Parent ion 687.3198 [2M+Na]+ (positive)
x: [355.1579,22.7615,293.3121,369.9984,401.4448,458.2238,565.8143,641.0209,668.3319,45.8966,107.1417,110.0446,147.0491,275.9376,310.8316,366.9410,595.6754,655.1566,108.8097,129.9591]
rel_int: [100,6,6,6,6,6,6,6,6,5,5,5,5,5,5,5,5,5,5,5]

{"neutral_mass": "332.1637", "formula": "C20H20N4O", "groups": "amide; benzene ring", "smiles": "Nc1nccnc1C(=O)NC(C)Cc1ccc(-c2ccccc2)cc1", "instrument": "Bruker timsTOF Pro 2", "collision_energy": "20/40/60 eV combined", "ccs": "240.2"}
